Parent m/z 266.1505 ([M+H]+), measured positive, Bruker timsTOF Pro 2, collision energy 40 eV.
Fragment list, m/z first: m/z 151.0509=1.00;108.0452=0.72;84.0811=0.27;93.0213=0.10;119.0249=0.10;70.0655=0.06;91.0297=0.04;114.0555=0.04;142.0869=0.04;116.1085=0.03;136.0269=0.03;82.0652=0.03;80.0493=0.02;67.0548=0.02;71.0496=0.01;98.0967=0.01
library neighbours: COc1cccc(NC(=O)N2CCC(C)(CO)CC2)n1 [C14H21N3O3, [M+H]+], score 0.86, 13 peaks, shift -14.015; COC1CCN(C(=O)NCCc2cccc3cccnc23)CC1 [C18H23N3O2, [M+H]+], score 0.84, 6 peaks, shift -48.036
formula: C13H19N3O3
fragments: 151.0509 C7H7N2O2+, 119.0249 C6H3N2O+, 114.0555 C5H8NO2+, 108.0452 C6H6NO+, 93.0213 C5H3NO+, 91.0297 C5H3N2+, 84.0811 C5H10N+, 70.0655 C4H8N+
diagnostic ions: 84.0811 = tetrahydropyridinium (piperidine type)
name: 4-methoxy-N-(6-methoxypyridin-2-yl)piperidine-1-carboxamide
smiles: COc1cccc(NC(=O)N2CCC(OC)CC2)n1
